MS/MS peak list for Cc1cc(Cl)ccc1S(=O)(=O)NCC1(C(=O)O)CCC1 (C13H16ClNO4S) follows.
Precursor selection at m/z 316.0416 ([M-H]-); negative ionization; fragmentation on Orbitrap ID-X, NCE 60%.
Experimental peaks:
- mz=61.9701 intensity=0.06 label=NOS-
- mz=77.9651 intensity=0.15 label=NO2S-
- mz=78.9730 intensity=0.16 label=HNO2S-
- mz=79.9808 intensity=0.31 label=H2NO2S-
- mz=140.0271 intensity=0.55
- mz=141.0110 intensity=0.05
- mz=203.9892 intensity=1.00 label=C7H7ClNO2S-
